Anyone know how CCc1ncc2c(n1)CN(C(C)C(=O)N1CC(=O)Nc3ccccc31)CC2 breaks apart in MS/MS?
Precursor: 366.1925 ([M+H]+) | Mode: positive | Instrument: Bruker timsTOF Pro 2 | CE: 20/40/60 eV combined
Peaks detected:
120.0814 (3), 135.0920 (10), 147.0924 (7), 148.0872 (7), 162.1030 (29), 163.1110 (81), 190.1343 (100), 218.1285 (2), 366.1924 (9)
Ion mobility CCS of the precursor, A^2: 193.0
